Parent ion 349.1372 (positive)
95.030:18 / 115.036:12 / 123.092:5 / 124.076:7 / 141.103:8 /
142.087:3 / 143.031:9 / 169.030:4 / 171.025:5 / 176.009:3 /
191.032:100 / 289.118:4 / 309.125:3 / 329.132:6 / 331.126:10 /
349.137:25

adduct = [M+H]+
neutral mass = 348.1297
candidate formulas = C15H19F3N2O4 (+0.7 ppm), C17H26ClFO2S (-7.7 ppm), C10H20N8O4S (-8.3 ppm); 85 CHNOPSFCl formulas within 10 ppm
formula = C15H19F3N2O4
fragments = 331.126 C15H18F3N2O3+; 191.032 C8H6F3O2+; 143.031 C7H5F2O+; 141.103 C7H13N2O+; 115.036 C6H5F2+
groups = amide; alcohol; pyrrolidine; furan; trifluoromethyl
smiles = CCc1occ(C(F)(F)F)c1C(=O)N1CC(O)C(CC(=O)NC)C1
instrument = Bruker timsTOF Pro 2
collision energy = stepped 20/40/60 eV
ccs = 171.8
